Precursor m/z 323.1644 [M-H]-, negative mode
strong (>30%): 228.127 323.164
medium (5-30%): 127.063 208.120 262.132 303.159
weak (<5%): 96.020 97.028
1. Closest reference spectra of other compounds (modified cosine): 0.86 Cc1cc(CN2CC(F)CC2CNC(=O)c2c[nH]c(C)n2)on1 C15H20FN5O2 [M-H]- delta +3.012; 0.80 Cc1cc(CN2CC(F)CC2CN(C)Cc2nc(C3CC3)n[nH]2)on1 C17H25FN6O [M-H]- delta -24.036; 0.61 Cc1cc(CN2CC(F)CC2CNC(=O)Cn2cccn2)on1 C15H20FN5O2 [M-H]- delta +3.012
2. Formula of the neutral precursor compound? C14H21FN6O2
3. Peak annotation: 303.159 C14H19N6O2-; 262.132 C12H16N5O2-; 228.127 C9H15FN5O-; 208.120 C9H14N5O-; 127.063 C4H7N4O-
4. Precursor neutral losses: FH (hydrogen fluoride) to 303.159
5. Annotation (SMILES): Cc1cc(CN2CC(F)CC2CN(C)Cc2nc(=O)[nH][nH]2)on1
6. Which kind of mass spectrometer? Bruker timsTOF Pro 2
7. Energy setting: 20 eV
8. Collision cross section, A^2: 172.4
